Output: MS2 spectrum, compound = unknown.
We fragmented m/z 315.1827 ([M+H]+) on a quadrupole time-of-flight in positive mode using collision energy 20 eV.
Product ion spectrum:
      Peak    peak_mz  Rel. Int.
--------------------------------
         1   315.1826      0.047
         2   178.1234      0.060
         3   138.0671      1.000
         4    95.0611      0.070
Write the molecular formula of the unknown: C17H22N4O2. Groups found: urea, benzene ring, morpholine, imidazole. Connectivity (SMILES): Cn1ccnc1CNC(=O)N1CCOC(Cc2ccccc2)C1.
